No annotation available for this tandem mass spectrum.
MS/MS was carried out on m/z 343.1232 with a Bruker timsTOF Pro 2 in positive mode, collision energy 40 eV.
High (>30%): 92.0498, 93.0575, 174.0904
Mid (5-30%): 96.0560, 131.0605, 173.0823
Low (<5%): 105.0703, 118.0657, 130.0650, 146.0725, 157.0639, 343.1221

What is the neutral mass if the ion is [M+H]+? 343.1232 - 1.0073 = 342.1159 Da.
Of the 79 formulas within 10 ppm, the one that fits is C17H18N4O2S (+2.6 ppm, RDBE 11).
Main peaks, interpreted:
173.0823 C9H9N4+, loss of C8H10O2S
96.0560 C4H6N3+, loss of C13H13NO2S
93.0575 C6H7N+, loss of C11H12N3O2S
92.0498 C6H6N+, loss of C11H13N3O2S
Substructure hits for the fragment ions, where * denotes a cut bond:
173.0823 *Nc1ccn(Cc2ccccn2)n1
96.0560 *Cn1ccc(N*)n1
93.0575 *Cc1ccccn1
92.0498 *Cc1ccccn1
Verdict: CCc1ccc(S(=O)(=O)Nc2ccn(Cc3ccccn3)n2)cc1 (formula C17H18N4O2S).
